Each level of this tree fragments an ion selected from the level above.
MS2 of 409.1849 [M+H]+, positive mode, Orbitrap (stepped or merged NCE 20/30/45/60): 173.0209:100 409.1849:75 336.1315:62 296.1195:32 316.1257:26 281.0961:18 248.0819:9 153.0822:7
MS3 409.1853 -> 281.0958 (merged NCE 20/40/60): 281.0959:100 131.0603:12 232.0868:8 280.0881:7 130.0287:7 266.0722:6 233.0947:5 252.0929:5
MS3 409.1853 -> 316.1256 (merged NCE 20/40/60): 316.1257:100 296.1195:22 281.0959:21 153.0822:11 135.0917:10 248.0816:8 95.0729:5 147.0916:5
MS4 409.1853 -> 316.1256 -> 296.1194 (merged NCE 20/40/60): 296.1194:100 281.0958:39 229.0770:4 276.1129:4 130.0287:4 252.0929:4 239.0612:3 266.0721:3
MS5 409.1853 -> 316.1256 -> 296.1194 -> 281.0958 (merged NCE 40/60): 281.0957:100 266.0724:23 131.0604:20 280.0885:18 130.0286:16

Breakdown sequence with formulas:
C20H24F3N4O2+ -(C3H8FNO)-> C17H16F2N3O+ -(FH)-> C17H15FN3O+ -(CH3)-> C16H12FN3O+
{"formula": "C20H23F3N4O2", "smiles": "CCC(=O)NCc1nc2c(n1CC)CN(C(=O)c1ccccc1C(F)(F)F)CC2"}
